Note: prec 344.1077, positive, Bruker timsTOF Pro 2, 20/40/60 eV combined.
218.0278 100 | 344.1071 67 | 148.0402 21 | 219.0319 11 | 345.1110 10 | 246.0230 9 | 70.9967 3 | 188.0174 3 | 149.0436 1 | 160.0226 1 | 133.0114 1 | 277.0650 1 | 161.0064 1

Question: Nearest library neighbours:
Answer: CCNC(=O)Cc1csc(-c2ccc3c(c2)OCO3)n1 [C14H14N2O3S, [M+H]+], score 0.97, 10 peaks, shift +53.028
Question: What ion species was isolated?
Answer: [M+H]+
Question: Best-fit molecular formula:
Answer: C17H17N3O3S
Question: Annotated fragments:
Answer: 246.0230 C12H8NO3S+, 218.0278 C11H8NO2S+
Question: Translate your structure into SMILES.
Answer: CC(CC#N)N(C)C(=O)Cc1csc(-c2ccc3c(c2)OCO3)n1
